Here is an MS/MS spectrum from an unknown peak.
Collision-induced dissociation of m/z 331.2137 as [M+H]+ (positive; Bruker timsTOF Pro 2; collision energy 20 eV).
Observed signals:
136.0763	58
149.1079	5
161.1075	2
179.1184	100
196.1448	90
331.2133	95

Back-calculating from [M+H]+, 331.2137 - 1.0073 yields a neutral mass of 330.2064 Da.
Formula: C18H26N4O2, +2.6 ppm, RDBE 8 (one of 20 candidates at 10 ppm).
Given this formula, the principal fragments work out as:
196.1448 C10H18N3O+, loss of C8H9NO
179.1184 C10H15N2O+, loss of C8H12N2O
149.1079 C9H13N2+, loss of C9H14N2O2
136.0763 C8H10NO+, loss of C10H17N3O
Fragment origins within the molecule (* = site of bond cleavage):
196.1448 *NC(c1nccn1C)C1CCOCC1
179.1184 *C(c1nccn1C)C1CCOCC1
136.0763 *C(=O)c1cc[nH]c1C(C)C
The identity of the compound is CC(C)c1[nH]ccc1C(=O)NC(c1nccn1C)C1CCOCC1, formula C18H26N4O2.
